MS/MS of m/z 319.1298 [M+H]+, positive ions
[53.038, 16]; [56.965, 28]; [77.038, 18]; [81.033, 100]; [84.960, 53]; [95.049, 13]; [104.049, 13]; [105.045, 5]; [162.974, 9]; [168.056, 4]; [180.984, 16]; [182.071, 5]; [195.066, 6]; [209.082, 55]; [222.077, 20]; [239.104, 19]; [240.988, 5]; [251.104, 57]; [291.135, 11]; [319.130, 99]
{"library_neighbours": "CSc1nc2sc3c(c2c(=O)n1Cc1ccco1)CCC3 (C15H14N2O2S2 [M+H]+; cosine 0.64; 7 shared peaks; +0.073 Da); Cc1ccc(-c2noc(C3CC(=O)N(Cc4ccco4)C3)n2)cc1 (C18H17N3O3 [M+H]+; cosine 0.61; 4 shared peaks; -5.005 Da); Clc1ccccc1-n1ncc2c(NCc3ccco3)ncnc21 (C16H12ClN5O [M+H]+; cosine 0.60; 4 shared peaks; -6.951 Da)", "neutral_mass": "318.1229", "formula": "C17H14N6O", "fragments": "291.135 C16H15N6+, 251.104 C13H11N6+, 239.104 C12H11N6+, 222.077 C12H8N5+, 81.033 C5H5O+, 77.038 C6H5+, 53.038 C4H5+", "groups": "aniline nitrogen; benzene ring; furan; pyrimidine", "smiles": "c1ccc(Nc2nc(NCc3ccco3)nc3nccnc23)cc1", "instrument": "Orbitrap ID-X, MSn scans merged into one pseudo-MS2", "collision_energy": "merged NCE 20/30/40/60"}
